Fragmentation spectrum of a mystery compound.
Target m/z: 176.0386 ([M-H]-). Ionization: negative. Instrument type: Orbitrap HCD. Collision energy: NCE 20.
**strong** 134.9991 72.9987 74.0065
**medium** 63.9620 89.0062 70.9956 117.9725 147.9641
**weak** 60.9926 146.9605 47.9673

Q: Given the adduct [M-H]-, what is the neutral mass? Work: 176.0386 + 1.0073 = 177.0459 Da.
Note: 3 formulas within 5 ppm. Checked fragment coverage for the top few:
C6H11NO3S -0.5 ppm, 97%
C4H5F2N5O -1.9 ppm, 0%
C7H4FN5 +4.5 ppm, 0%
Since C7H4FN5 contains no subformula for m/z 134.9991, and C6H11NO3S yields C3H5NO3S-, the latter is preferred.
The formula C6H11NO3S best accounts for the observed fragments, at -0.5 ppm and RDBE 2.
Annotated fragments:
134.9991 C3H5NO3S-, loss of C3H5
89.0062 C3H5OS-, loss of C3H5NO2
74.0065 C2H4NS-, loss of C4H6O3
72.9987 C2H3NS-, loss of C4H7O3
70.9956 C3H3S-, loss of C3H7NO3
Fragments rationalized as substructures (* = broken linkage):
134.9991 *[S+]([O-])CC(N)C(=O)O
89.0062 *[S+]([O-])CC=C
70.9956 *[S+](*)CC=C
Compound: Alliin. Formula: C6H11NO3S. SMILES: C=CC[S+]([O-])CC(N)C(=O)O.
Class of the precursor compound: Organic acids and derivatives > Carboxylic acids and derivatives > Amino acids, peptides, and analogues
